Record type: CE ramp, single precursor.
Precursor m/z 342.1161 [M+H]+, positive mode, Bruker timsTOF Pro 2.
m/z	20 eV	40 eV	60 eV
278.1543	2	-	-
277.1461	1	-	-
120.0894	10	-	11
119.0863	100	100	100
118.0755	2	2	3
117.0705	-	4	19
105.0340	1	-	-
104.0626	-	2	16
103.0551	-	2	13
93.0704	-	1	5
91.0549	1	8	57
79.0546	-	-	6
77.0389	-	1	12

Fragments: 119.0863 C9H11+; 117.0705 C9H9+; 104.0626 C8H8+; 103.0551 C8H7+; 91.0549 C7H7+; 77.0389 C6H5+
Formula: C19H19NO3S
Name: 3-{[(2,5-dimethylphenyl)methanesulfonyl]methyl}-5-phenyl-1,2-oxazole
Smiles: Cc1ccc(C)c(CS(=O)(=O)Cc2cc(-c3ccccc3)on2)c1
